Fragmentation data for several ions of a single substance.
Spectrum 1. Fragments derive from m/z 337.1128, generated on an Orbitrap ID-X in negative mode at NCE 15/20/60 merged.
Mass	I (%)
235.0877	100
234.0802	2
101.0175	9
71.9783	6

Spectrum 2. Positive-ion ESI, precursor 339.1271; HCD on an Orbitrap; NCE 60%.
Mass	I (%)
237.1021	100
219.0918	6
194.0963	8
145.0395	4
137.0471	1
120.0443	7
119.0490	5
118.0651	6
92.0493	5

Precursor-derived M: 338.1201 from 337.1128 as [M-H]-, 338.1198 from 339.1271 as [M+H]+.
1. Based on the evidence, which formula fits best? C18H18N4OS
2. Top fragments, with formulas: from the [M-H]- precursor, 235.0877 C15H11N2O-, 101.0175 C3H5N2S-, 71.9783 CN2S-
3. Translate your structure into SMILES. CCNC(=S)Nn1c(-c2ccc(C)cc2)nc2ccccc2c1=O
